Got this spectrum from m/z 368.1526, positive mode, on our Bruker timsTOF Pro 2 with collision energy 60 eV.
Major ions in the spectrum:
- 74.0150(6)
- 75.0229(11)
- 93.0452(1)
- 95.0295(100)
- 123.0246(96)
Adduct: [M+H]+
Neutral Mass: 367.1445
Precursor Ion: C19H19FN5O2+
Formula: C19H18FN5O2
Rdbe: 13
Groups: amide; benzene ring; piperidine; pyrimidine; aryl fluoride
Smiles: Cc1ccnc(-c2noc(C3CCCN(C(=O)c4ccc(F)cc4)C3)n2)n1
